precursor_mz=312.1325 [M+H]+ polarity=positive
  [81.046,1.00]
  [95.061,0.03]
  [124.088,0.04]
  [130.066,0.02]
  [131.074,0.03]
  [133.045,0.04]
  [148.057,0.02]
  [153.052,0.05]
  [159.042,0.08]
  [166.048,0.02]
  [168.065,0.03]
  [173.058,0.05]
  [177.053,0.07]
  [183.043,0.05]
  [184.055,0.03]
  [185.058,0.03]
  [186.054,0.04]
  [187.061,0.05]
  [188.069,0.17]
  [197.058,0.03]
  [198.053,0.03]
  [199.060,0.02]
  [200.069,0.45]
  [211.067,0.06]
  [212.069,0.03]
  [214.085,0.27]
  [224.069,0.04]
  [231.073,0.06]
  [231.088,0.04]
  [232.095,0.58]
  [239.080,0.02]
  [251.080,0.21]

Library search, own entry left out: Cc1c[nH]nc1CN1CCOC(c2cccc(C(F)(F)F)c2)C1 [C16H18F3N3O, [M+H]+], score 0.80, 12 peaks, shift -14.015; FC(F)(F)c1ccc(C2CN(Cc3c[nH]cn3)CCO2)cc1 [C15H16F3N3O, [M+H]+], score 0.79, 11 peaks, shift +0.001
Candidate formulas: C15H16F3N3O (+2.2 ppm), C12H18ClN7O (-2.9 ppm), C18H15F2N3 (+5.8 ppm); 36 CHNOPSFCl formulas within 10 ppm
Proposed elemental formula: C15H16F3N3O
Assign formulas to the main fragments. 251.080 C13H10F3N2+, 232.095 C11H13F3NO+, 214.085 C11H11F3N+, 200.069 C10H9F3N+, 188.069 C9H9F3N+
List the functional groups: tertiary amine, benzene ring, morpholine, pyrazole, trifluoromethyl
Give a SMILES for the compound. FC(F)(F)c1ccc(C2CN(Cc3cc[nH]n3)CCO2)cc1
Instrument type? Bruker timsTOF Pro 2
CE: 40 eV
CCS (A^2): 172.7
